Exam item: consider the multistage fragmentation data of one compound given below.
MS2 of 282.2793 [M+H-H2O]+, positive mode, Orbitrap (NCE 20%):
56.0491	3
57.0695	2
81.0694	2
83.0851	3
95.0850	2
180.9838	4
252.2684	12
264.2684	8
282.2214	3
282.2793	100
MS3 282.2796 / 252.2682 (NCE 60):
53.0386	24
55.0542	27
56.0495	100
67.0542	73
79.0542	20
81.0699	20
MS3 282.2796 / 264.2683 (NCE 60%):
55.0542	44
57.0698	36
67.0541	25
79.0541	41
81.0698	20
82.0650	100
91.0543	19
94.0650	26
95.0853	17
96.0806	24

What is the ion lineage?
C18H36NO+, minus CH2O gives C17H34N+
C18H36NO+, minus H2O gives C18H34N+
1. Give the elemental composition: C18H37NO2
2. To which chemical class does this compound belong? Amines
3. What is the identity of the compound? sphingosine
4. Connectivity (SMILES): CCCCCCCCCCCCCC=CC(O)C(N)CO
5. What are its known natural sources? Homo sapiens
